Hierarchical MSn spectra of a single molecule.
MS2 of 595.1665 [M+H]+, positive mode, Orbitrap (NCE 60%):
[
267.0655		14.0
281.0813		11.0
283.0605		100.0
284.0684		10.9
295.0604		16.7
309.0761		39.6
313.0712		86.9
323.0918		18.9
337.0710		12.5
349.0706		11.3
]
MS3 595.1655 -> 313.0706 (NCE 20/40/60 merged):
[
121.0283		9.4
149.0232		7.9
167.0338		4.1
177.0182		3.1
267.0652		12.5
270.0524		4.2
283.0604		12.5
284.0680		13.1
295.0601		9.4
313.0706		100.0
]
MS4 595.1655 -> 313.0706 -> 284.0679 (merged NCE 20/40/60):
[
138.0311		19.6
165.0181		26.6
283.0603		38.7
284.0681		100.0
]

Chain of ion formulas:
C27H31O15+ -(C10H18O9)-> C17H13O6+ -(CHO)-> C16H12O5+
1. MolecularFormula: C27H30O15
2. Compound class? Phenylpropanoids and polyketides > Flavonoids
3. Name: Meloside A
4. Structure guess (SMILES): O=c1cc(-c2ccc(O)cc2)oc2cc(O)c(C3OC(CO)C(O)C(O)C3OC3OC(CO)C(O)C(O)C3O)c(O)c12
5. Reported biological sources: Cucumis sativus, Cucumis melo
